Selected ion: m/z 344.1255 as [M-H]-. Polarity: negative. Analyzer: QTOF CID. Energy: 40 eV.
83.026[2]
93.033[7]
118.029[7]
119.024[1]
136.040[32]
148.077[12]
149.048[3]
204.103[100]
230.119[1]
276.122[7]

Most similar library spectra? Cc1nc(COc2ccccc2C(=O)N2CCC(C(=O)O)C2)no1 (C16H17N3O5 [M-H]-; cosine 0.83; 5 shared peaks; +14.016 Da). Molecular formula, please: C17H19N3O5. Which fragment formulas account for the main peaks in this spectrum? 204.103 C12H14NO2-, 148.077 C9H10NO-, 136.040 C7H6NO2-, 118.029 C7H4NO-, 93.033 C6H5O-. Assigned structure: Cc1nc(COc2ccccc2C(=O)N2CCC(C)(C(=O)O)C2)no1. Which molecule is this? 3-methyl-1-{2-[(5-methyl-1,2,4-oxadiazol-3-yl)methoxy]benzoyl}pyrrolidine-3-carboxylic acid.
